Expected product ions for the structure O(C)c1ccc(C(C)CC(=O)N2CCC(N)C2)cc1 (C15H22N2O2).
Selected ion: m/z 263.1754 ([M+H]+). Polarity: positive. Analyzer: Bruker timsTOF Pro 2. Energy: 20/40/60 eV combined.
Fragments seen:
0-5%: 121.0644 [C8H9O+]
5-30%: 70.0652 [C4H8N+]	77.0385 [C6H5+]	79.0543 [C6H7+]	91.0544 [C7H7+]	103.0544 [C8H7+]	105.0702 [C8H9+]	120.0570 [C8H8O+]
30-100%: 87.0917 [C4H11N2+]	135.0812 [C9H11O+]	263.1760 [C15H23N2O2+]
CCS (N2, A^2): 162.8
